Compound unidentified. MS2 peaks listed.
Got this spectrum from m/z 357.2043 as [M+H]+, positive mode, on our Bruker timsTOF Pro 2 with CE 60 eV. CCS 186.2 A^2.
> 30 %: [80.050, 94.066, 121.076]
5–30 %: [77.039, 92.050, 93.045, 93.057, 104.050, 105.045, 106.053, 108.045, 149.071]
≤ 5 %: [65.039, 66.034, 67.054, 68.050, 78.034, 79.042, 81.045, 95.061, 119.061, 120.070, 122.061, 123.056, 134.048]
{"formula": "C18H24N6O2", "smiles": "CN(C)c1nc(O)cc(C2CCN(C(=O)c3cn(C)nc3C3CC3)C2)n1", "name": "6-[1-(3-cyclopropyl-1-methyl-1H-pyrazole-4-carbonyl)pyrrolidin-3-yl]-2-(dimethylamino)pyrimidin-4-ol"}
